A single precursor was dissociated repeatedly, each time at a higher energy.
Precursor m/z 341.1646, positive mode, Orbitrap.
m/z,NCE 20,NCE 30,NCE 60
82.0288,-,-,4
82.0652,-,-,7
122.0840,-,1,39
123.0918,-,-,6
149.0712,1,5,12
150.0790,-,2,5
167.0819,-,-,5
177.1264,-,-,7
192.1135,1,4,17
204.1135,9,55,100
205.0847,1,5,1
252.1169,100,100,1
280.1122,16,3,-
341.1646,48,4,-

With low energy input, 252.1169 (C12H18N3OS+) is the prominent product ion; with high energy input, 204.1135 (C11H14N3O+) is.
ADDUCT	[M+H]+
FORMULA	C15H24N4O3S
SMILES	CON(C)C(=O)C(CCSC)NC(=O)c1cnc2n1CCCC2
